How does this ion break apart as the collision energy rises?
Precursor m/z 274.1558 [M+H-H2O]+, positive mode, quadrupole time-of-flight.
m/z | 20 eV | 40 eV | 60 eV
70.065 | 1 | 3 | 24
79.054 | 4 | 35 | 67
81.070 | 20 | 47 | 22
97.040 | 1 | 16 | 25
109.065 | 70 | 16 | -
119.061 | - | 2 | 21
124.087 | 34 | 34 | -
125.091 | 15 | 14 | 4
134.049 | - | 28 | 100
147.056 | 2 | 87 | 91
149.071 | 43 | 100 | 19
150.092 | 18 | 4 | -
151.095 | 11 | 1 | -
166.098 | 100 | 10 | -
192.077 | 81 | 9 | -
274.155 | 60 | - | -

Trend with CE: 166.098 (C8H12N3O+) dominant early, 134.049 (C7H6N2O+) dominant late.
- Propose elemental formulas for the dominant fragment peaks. 192.077 C9H10N3O2+, 166.098 C8H12N3O+, 150.092 C9H12NO+, 149.071 C8H9N2O+, 147.056 C8H7N2O+, 134.049 C7H6N2O+, 124.087 C6H10N3+, 119.061 C7H7N2+
- Molecular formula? C15H21N3O3
- Translate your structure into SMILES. CC(O)(CC(=O)N1CCCC1c1ccc(O)nn1)C1CC1
- Which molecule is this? 3-cyclopropyl-3-hydroxy-1-[2-(6-hydroxypyridazin-3-yl)pyrrolidin-1-yl]butan-1-one
